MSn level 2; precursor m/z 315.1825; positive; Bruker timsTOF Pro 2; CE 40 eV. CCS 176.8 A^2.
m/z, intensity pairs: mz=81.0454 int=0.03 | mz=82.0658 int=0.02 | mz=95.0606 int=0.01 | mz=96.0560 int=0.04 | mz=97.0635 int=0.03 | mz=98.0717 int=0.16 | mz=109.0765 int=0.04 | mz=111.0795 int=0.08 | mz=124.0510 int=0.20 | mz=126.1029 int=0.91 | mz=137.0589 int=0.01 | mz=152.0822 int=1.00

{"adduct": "[M+H]+", "formula": "C17H22N4O2", "smiles": "c1cccc(C2OCCC2NC(=O)Nc2cc(CC)nn2C)c1", "name": "3-(3-ethyl-1-methyl-1H-pyrazol-5-yl)-1-(2-phenyloxolan-3-yl)urea"}
